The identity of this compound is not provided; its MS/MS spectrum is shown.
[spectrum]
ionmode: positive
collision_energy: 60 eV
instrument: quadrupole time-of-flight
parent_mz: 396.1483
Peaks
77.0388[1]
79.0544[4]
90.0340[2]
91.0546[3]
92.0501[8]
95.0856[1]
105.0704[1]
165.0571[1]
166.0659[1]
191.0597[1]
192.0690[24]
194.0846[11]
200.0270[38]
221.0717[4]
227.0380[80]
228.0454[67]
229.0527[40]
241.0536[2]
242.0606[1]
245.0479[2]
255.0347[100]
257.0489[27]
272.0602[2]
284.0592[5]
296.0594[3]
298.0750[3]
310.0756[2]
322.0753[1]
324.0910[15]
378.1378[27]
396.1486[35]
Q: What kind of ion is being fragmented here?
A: [M+H]+
Q: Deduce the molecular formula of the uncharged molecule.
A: C22H22ClN3O2
Q: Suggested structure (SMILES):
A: O=C(c1ccc2ncn(-c3ccc(Cl)cc3)c2c1)N1CC2CCC(O)CC2C1
